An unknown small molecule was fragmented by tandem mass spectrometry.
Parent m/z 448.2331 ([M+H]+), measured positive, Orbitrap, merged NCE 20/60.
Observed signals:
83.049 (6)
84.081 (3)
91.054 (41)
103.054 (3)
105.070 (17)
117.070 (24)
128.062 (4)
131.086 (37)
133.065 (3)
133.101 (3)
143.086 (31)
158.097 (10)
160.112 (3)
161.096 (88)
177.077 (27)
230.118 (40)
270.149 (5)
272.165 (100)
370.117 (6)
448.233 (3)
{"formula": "C25H29N5O3", "smiles": "Cn1cc(-c2cnc(OC3CCN(C(=O)C4(c5ccccc5)CCOCC4)CC3)nc2)cn1"}
